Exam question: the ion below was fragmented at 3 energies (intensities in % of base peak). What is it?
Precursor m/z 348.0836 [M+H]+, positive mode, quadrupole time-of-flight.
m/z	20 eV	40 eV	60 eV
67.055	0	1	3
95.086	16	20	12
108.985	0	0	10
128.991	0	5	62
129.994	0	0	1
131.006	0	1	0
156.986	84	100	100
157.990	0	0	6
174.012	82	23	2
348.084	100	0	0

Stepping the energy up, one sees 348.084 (C15H20ClFNO3S+) lose its lead to 156.986 (C7H3ClFO+).
Assign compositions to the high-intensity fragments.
174.012 C7H6ClFNO+; 156.986 C7H3ClFO+; 128.991 C6H3ClF+; 95.086 C7H11+
Composition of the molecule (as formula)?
C15H19ClFNO3S
Report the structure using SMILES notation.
CS(=O)(=O)CC1CCC(NC(=O)c2ccc(F)cc2Cl)CC1
